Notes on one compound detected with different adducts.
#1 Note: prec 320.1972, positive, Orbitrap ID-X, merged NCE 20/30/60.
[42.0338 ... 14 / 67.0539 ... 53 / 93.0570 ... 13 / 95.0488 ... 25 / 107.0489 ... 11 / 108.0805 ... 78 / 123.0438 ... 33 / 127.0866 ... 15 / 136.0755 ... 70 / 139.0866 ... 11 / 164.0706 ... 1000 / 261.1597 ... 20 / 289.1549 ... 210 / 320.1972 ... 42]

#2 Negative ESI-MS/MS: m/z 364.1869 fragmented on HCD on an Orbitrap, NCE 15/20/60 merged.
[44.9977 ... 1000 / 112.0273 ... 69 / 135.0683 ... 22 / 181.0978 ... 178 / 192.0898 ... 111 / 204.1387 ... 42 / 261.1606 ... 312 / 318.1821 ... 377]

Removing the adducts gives 319.1899 from 320.1972 as [M+H]+, 319.1887 from 364.1869 as [M+HCOO]-.
Q: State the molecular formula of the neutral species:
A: C17H25N3O3
Q: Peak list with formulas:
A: from the [M+HCOO]- precursor, 318.1821 C17H24N3O3-; 261.1606 C15H21N2O2-; 192.0898 C10H12N2O2-; 181.0978 C9H13N2O2-; 112.0273 C4H4N2O2-
Q: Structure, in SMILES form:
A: c1(=O)c(CC)cc(C(=O)N(CC(=O)NC)CC2CCC2)cn1C
